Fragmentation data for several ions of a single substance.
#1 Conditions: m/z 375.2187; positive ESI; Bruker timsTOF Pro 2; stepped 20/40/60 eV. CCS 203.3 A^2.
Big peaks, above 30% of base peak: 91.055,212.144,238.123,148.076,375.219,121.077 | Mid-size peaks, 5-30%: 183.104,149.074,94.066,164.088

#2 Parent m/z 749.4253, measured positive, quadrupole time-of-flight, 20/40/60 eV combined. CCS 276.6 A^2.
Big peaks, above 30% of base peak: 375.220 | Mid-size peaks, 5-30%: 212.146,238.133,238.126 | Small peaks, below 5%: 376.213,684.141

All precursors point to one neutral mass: 374.2114 from 375.2187 as [M+H]+, 374.2090 from 749.4253 as [2M+H]+.
Question: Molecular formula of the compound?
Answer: C23H26N4O
Question: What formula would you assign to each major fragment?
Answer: from the [M+H]+ precursor, 238.123 C16H16NO+, 212.144 C15H18N+, 148.076 C9H10NO+, 121.077 C7H9N2+, 91.055 C7H7+
Question: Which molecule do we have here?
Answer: 4-[benzyl(ethyl)amino]-N-(4,5,6,7-tetrahydro-1H-indazol-5-yl)benzamide
Question: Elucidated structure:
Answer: c1(C(=O)NC2CCc3[nH]ncc3C2)ccc(N(CC)Cc2ccccc2)cc1
